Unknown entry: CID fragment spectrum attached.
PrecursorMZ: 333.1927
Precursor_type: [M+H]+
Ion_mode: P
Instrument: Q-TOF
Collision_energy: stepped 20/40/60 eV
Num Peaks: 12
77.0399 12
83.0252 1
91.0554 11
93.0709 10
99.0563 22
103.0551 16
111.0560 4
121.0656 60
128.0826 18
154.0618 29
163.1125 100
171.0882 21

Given [M+H]+, one obtains M = 333.1927 - 1.0073 = 332.1854 Da.
26 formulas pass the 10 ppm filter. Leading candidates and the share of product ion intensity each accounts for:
C10H24N10OS -0.3 ppm, 100%
C14H25FN4O4 -1.7 ppm, 100%
C17H24N4O3 +1.8 ppm, 100%
C11H25N8O2P +4.9 ppm, 100%
Rather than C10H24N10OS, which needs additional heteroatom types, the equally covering C17H24N4O3 is selected (+1.8 ppm, RDBE 8).
Which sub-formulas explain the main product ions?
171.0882 C6H11N4O2+, loss of C11H14O
163.1125 C11H15O+, loss of C6H10N4O2
154.0618 C6H8N3O2+, loss of C11H17NO
128.0826 C5H10N3O+, loss of C12H15NO2
121.0656 C8H9O+, loss of C9H16N4O2
103.0551 C8H7+, loss of C9H18N4O3
99.0563 C4H7N2O+, loss of C13H18N2O2
91.0554 C7H7+, loss of C10H18N4O3; benzyl/tropylium
77.0399 C6H5+, loss of C11H20N4O3; phenyl
Explained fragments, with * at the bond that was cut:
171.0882 *NC(=O)NCCc1nc(C)no1
163.1125 *C(C)c1cccc(OC(C)C)c1
154.0618 *C(=O)NCCc1nc(C)no1
128.0826 *NCCc1nc(C)no1
Name: 3-[2-(3-methyl-1,2,4-oxadiazol-5-yl)ethyl]-1-{1-[3-(propan-2-yloxy)phenyl]ethyl}urea; Formula: C17H24N4O3; SMILES: Cc1noc(CCNC(=O)NC(C)c2cccc(OC(C)C)c2)n1
